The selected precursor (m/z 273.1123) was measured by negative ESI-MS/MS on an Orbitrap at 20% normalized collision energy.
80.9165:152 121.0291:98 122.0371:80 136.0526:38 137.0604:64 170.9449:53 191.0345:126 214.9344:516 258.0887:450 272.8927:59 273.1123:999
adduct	[M-H]-
candidate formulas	C11H19ClN4O2 (-0.3 ppm), C17H19FS (+1.6 ppm), C9H15FN6O3 (+2.2 ppm), C7H17F3N6S (+3.0 ppm), C16H18O4 (-3.4 ppm); 11 CHNOPSFCl formulas within 5 ppm
formula	C16H18O4
fragments	258.0887 C15H14O4-, 137.0604 C8H9O2-, 136.0526 C8H8O2-, 122.0371 C7H6O2-, 121.0291 C7H5O2-
neutral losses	CH3 (a methyl radical) to 258.0887
class	Phenylpropanoids and polyketides > Stilbenes
smiles	COc1cc(O)cc(CCc2ccc(OC)c(O)c2)c1
name	Gigantol
main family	Orchidaceae
